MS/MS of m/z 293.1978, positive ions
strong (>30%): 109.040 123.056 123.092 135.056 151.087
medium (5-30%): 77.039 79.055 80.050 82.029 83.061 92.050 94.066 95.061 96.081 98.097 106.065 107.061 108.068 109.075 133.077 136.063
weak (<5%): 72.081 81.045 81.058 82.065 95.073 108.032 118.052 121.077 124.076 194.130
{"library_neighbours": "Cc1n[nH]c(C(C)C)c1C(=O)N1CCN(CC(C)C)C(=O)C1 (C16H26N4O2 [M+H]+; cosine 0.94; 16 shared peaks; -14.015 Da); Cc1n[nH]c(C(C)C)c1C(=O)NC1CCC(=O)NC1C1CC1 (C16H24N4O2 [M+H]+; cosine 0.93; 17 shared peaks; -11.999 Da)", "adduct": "[M+H]+", "neutral_mass": "292.1899", "candidate_formulas": "C12H25FN4O3 (-1.9 ppm), C15H24N4O2 (+2.0 ppm), C15H32OS2 (+3.6 ppm); 10 CHNOPSFCl formulas within 10 ppm", "formula": "C15H24N4O2", "groups": "amide, pyrrolidine, pyrazole", "smiles": "Cc1n[nH]c(C(C)C)c1C(=O)NC(C)C(=O)N1CCCC1", "instrument": "Bruker timsTOF Pro 2", "collision_energy": "60 eV", "ccs": "179.4"}
